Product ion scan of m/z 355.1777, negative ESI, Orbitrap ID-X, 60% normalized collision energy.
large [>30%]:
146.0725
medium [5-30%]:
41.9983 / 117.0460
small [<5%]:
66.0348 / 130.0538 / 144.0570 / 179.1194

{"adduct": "[M+HCOO]-", "neutral_mass": "310.1794", "formula": "C18H22N4O", "rdbe": "10", "smiles": "CC(C)CC(C(=O)NCc1nc2ccccc2[nH]1)n1cccc1"}
